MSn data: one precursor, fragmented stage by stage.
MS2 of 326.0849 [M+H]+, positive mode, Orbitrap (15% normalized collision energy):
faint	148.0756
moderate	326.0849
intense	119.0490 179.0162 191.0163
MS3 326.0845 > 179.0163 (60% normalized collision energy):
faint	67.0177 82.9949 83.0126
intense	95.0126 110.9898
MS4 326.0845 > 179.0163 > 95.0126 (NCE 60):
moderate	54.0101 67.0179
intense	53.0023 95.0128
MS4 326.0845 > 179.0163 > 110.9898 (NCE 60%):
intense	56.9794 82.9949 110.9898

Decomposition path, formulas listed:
C18H16NO3S+ -(C9H9NO)-> C9H7O2S+ -(C4H4S)-> C5H3O2+
C18H16NO3S+ -(C9H9NO)-> C9H7O2S+ -(C4H4O)-> C5H3OS+
Question: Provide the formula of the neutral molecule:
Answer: C18H15NO3S
Question: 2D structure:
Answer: Cc1ccccc1C(=O)NCc1ccc(C(=O)c2ccco2)s1
